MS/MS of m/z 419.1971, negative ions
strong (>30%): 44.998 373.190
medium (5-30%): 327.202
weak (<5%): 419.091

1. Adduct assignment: [M+HCOO]-
2. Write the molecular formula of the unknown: C16H30N4O4S
3. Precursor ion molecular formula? C17H31N4O6S-
4. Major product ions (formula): 373.190 C16H29N4O4S-, 327.202 C15H27N4O4-
5. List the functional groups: amide; primary amine; urea; thioether
6. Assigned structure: NCCOCCOCCNC(=O)CCCCC1SCC2NC(=O)NC21
7. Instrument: Orbitrap ID-X
8. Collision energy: NCE 15%
